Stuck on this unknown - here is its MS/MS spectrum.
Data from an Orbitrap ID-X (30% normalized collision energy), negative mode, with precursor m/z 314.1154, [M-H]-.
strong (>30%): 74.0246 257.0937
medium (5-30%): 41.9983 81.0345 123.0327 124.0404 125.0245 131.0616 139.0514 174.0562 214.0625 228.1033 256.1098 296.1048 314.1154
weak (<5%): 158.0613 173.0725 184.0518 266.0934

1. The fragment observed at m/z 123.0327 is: C6H5NO2-
2. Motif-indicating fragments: 41.9983 = cyanate
3. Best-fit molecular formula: C16H17N3O4
4. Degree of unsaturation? 10
5. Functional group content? amide; benzene ring; furan
6. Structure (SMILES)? CC(=NNC(=O)c1ccoc1C)c1ccccc1OCC(N)=O
